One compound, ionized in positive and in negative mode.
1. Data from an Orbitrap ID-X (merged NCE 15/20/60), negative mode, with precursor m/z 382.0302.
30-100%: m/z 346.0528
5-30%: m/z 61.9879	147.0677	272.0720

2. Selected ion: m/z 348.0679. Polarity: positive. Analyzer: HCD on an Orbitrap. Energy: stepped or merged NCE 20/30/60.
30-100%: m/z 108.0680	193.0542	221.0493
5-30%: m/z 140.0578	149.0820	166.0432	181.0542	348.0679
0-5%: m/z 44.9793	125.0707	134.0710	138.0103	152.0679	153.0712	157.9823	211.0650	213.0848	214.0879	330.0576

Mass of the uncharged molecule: 347.0608 from 382.0302 as [M+Cl]-, 347.0606 from 348.0679 as [M+H]+.
- Composition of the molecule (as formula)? C15H14ClN5OS
- Fragmentation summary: from the [M+H]+ precursor, 221.0493 C9H9N4OS+, 193.0542 C8H9N4S+, 181.0542 C7H9N4S+, 149.0820 C7H9N4+
- Report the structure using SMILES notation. c1(SCC(=O)Nc2ccc(Cl)cc2)nc2nc(C)cc(C)n2n1
